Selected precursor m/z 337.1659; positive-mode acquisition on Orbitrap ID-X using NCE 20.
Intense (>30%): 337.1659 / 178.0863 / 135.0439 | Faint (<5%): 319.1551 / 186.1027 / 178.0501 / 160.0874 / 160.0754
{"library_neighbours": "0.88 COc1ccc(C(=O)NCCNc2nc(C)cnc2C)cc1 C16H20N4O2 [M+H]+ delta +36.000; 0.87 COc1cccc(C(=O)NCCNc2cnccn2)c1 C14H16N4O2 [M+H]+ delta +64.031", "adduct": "[M+H]+", "neutral_mass": "336.1586", "candidate_formulas": "C19H20N4O2 (0.0 ppm), C10H22FN8O2P (-0.3 ppm), C11H21F5N4O2 (+0.5 ppm), C11H22ClFN8O (-0.9 ppm), C9H18F2N10O2 (+1.2 ppm); 23 CHNOPSFCl formulas within 5 ppm", "formula": "C19H20N4O2", "smiles": "COc1ccccc1C(=O)NCCn1nc(-c2cccnc2)cc1C"}
